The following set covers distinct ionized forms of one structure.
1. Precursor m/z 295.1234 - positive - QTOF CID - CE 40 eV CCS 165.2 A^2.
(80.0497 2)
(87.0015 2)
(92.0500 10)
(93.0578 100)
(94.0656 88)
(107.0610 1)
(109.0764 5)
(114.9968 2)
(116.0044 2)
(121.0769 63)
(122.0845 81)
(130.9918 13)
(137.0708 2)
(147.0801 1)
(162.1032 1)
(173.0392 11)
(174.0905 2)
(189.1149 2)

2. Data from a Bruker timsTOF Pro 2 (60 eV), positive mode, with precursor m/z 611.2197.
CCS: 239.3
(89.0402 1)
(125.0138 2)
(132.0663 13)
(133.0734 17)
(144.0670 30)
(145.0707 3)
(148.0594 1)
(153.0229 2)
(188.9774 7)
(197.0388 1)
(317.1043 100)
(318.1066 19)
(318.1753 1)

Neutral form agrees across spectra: 294.1161 from 295.1234 as [M+H]+; 294.1152 from 611.2197 as [2M+Na]+.
{"formula": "C13H18N4O2S", "fragments": "from the [M+H]+ precursor, 130.9918 C3H3N2O2S+; 122.0845 C7H10N2+; 121.0769 C7H9N2+; 94.0656 C6H8N+; 93.0578 C6H7N+", "smiles": "c1nc(S(=O)(=O)N(C)c2cccc(C)n2)cn1C(C)C"}
